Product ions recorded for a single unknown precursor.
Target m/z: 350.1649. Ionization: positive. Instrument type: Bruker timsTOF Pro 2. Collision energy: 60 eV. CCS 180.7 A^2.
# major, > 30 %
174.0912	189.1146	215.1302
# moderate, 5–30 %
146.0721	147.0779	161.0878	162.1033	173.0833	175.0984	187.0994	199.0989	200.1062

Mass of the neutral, [M+H]+ basis: 350.1649 - 1.0073 = 349.1576 Da
53 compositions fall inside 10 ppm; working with C16H23N5O2S (+1.1 ppm; RDBE 8).
Consistent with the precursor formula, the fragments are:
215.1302 C12H15N4+, loss of C4H9NO2S
189.1146 C10H13N4+, loss of C6H11NO2S
187.0994 C10H11N4+, loss of C6H13NO2S
173.0833 C9H9N4+, loss of C7H15NO2S
146.0721 C8H8N3+, loss of C8H16N2O2S
Portions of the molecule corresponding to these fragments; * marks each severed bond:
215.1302 *CCN(CC*)c1ncnc2[nH]cc(CC)c12
146.0721 *c1ncnc2[nH]cc(CC)c12
On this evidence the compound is 3-(4-{5-ethyl-7H-pyrrolo[2,3-d]pyrimidin-4-yl}piperazin-1-yl)-1lambda6-thiolane-1,1-dione (C16H23N5O2S), SMILES CCc1c[nH]c2ncnc(N3CCN(C4CCS(=O)(=O)C4)CC3)c12.
